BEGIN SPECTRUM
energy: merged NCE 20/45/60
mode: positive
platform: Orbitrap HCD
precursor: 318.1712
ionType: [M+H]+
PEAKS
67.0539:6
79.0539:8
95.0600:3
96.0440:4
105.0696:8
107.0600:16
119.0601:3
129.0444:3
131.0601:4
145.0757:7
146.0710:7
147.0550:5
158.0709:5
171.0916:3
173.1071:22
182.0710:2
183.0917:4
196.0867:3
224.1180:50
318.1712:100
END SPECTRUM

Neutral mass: 317.1640. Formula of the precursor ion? C19H20N5+. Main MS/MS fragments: 224.1180 C14H14N3+; 173.1071 C11H13N2+; 145.0757 C9H9N2+; 107.0600 C6H7N2+; 79.0539 C6H7+. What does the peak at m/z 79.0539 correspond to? C6H7+. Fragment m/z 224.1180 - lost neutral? C5H6N2. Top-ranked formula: C19H19N5. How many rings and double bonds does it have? 13. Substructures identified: benzene ring; pyridine; pyrrolidine. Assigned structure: c1ccc(N2CC3CCN(c4cnc5ccccc5n4)C3C2)nc1.
